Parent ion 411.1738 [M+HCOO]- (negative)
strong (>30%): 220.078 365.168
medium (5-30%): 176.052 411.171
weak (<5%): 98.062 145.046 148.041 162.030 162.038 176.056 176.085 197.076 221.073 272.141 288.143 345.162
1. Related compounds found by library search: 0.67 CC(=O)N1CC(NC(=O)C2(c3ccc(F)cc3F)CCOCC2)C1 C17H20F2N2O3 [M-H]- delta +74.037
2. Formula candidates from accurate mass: C19H24F2N2O3 (+0.3 ppm), C17H26F4N2S (+0.9 ppm), C19H24F6 (-7.2 ppm); 59 CHNOPSFCl formulas within 10 ppm
3. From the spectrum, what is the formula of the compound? C19H24F2N2O3
4. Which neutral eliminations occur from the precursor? CH2O2 (formic acid from the adduct) to 365.168
5. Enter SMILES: Fc1ccc(C2(C(=O)N3CCC(C(=O)NC)CC3)CCOCC2)c(F)c1
6. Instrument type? Bruker timsTOF Pro 2
7. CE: stepped 20/40/60 eV
8. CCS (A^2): 192.7
